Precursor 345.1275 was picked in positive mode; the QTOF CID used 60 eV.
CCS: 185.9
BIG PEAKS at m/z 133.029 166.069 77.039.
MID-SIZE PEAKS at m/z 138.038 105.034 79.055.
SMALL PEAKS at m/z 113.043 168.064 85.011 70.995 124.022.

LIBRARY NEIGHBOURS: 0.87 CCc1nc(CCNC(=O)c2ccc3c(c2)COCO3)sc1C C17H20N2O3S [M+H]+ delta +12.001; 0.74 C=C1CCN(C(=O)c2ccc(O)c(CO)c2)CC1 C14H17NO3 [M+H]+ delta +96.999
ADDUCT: [M+H]+
FORMULA: C18H20N2O3S
FRAGMENTS: 166.069 C9H12NS+, 138.038 C7H8NS+, 133.029 C8H5O2+, 105.034 C7H5O+, 77.039 C6H5+
SMILES: O=C(NCCc1nc2c(s1)CCCC2)c1ccc2c(c1)COCO2
